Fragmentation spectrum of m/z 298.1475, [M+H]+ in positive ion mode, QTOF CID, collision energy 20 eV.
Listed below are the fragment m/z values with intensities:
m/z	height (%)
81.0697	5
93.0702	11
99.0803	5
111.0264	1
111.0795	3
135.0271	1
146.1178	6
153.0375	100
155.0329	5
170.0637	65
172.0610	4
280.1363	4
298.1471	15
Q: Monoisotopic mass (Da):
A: 297.1399
Q: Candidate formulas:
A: C15H23NO3S (+1.2 ppm), C12H21F2NO5 (+4.9 ppm), C11H23NO8 (-7.2 ppm), C11H25ClN3O2P (+9.9 ppm); 21 CHNOPSFCl formulas within 10 ppm
Q: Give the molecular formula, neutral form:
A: C15H23NO3S
Q: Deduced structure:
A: N(C(=O)CCCc1cccs1)C1(CCO)CCOCC1
